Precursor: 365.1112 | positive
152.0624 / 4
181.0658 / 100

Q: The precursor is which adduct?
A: [M+H]+
Q: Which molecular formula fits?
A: C18H15F3N2O3
Q: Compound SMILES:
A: c1cccc2c1Oc1ccccc1C2C(=O)NCC(=O)NCC(F)(F)F
Q: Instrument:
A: Bruker timsTOF Pro 2
Q: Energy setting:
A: 60 eV
Q: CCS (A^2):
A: 180.3
